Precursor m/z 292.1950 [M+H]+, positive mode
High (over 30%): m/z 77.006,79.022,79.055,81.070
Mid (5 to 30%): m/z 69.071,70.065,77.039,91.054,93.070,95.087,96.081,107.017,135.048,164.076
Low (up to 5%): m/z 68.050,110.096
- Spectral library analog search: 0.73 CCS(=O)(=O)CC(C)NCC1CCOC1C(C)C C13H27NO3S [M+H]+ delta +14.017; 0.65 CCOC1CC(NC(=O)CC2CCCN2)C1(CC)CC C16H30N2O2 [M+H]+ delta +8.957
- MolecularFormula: C14H29NO3S
- What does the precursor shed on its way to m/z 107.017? C11H23NO
- What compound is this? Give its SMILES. CCS(=O)(=O)CC(C)NCC1CCOC1C(C)(C)C
- Instrument: Bruker timsTOF Pro 2
- CE: 60 eV
- Collision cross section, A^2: 168.6
